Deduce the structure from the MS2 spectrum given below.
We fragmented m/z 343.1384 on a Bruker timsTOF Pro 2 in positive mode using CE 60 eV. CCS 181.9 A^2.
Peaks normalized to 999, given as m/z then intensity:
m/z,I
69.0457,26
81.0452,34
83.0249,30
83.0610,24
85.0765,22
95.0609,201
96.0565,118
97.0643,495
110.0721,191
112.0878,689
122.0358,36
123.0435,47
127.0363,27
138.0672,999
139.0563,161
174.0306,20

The [M+H]+ assignment implies a neutral mass of 343.1384 - 1.0073 = 342.1311 Da.
Accurate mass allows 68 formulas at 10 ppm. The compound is C15H17F3N4O2 (+2.2 ppm, 8 rings plus double bonds).
Product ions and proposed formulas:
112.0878 C5H10N3+, loss of C10H8F3NO2
95.0609 C5H7N2+, loss of C10H11F3N2O2
81.0452 C4H5N2+, loss of C11H13F3N2O2
Observed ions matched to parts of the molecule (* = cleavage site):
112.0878 *Nc1cc(C)nn1C
95.0609 *c1cc(C)nn1C
Result: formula C15H17F3N4O2, SMILES COc1ccc(C(NC(=O)Nc2cc(C)nn2C)C(F)F)cc1F
